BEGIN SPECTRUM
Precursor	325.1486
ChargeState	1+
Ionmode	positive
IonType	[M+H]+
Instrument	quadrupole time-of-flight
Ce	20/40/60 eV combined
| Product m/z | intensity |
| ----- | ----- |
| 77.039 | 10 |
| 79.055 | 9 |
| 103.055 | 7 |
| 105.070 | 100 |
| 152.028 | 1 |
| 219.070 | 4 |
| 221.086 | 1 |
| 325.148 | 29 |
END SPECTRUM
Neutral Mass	324.1409
Formula	C18H20N4S
Precursor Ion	C18H21N4S+
Fragments	219.070 C10H11N4S+; 105.070 C8H9+; 103.055 C8H7+; 79.055 C6H7+; 77.039 C6H5+
Diagnostic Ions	77.039 = phenyl
Name	1-[(2-methylphenyl)methyl]-4-{[1,3]thiazolo[5,4-b]pyridin-2-yl}piperazine
Smiles	Cc1ccccc1CN1CCN(c2nc3cccnc3s2)CC1
